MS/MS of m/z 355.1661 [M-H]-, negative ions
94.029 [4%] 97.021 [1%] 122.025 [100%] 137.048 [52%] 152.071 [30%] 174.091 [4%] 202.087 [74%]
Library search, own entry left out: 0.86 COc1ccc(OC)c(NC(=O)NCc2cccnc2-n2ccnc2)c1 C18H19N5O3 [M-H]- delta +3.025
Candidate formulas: C20H24N2O4 (-0.6 ppm), C17H31ClF2OS (-5.2 ppm), C14H29ClN2O6 (+5.5 ppm), C21H22F2N2O (+9.4 ppm); 60 CHNOPSFCl formulas within 10 ppm
What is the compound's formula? C20H24N2O4
Peak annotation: 202.087 C12H12NO2-; 174.091 C11H12NO-; 152.071 C8H10NO2-; 137.048 C7H7NO2-; 122.025 C6H4NO2-
Notes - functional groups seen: amide, methoxy, benzene ring
Connectivity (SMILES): COc1ccc(OC)c(NC(=O)CCC(=O)NC(C)c2ccccc2)c1
Instrument: Bruker timsTOF Pro 2
Collision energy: 20/40/60 eV combined
Collision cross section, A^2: 186.2
